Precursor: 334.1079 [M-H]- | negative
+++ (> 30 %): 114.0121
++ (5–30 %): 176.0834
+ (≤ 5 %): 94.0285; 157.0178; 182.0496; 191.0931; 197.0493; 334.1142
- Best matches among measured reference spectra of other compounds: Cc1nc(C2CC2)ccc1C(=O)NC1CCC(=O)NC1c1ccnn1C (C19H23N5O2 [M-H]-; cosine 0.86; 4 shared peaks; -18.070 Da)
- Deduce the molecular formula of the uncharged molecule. C15H18ClN5O2
- Which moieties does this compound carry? amide, lactam, imidazole, aryl chloride
- Identify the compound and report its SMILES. Cn1cc(Cl)cc1C(=O)NC1CCC(=O)NC1c1cncn1C
- Instrument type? Bruker timsTOF Pro 2
- Collision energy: 40 eV
- Collision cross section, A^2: 179.6
